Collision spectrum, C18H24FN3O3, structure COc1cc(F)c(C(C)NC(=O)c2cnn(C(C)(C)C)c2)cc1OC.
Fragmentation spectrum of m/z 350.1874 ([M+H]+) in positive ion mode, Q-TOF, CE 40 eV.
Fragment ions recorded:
183.083:100[C10H12FO2+] 168.059:23 163.076:3[C10H11O2+] 153.034:3[C8H6FO2+] 152.065:8 151.088:4 151.056:3[C9H8FO+] 139.054:4 123.061:3[C8H8F+] 112.051:3[C4H6N3O+] 103.054:3 95.024:13[C4H3N2O+]
Ion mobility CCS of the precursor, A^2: 193.4
